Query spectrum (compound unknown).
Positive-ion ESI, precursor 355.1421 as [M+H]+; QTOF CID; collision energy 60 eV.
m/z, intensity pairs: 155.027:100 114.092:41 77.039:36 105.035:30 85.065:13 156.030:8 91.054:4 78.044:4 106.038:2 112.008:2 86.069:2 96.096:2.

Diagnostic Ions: 91.054 = benzyl/tropylium, 77.039 = phenyl
Formula: C17H23ClN2O4
Smiles: COc1ccc(CN(C)C(=O)CN2CCCCC(O)C2=O)cc1Cl
